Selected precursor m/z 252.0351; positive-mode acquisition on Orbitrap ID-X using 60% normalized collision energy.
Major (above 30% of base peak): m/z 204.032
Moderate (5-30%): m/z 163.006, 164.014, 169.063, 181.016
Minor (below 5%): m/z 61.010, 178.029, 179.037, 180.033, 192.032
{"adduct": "[M+H-H2O]+", "precursor_ion": "C11H11ClN3S+", "fragments": "204.032 C10H7ClN3+; 169.063 C10H7N3+; 163.006 C8H4ClN2+", "formula": "C11H12ClN3OS", "smiles": "C[S+]([O-])CCNc1ccc2cc(Cl)cnc2n1"}
